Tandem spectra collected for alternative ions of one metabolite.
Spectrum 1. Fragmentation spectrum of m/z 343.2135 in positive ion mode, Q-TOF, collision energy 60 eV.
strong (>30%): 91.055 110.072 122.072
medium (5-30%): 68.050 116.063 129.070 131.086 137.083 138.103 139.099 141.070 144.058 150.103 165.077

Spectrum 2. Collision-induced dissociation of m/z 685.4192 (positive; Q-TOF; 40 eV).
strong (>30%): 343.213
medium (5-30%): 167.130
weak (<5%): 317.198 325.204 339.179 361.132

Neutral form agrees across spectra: 342.2062 from 343.2135 as [M+H]+, 342.2060 from 685.4192 as [2M+H]+.
formula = C19H26N4O2
fragments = from the [M+H]+ precursor, 150.103 C8H12N3+, 131.086 C10H11+, 122.072 C6H8N3+, 110.072 C5H8N3+, 91.055 C7H7+
smiles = Cn1c(CNC(=O)C(C)(O)CCc2ccccc2)nnc1C1CCC1
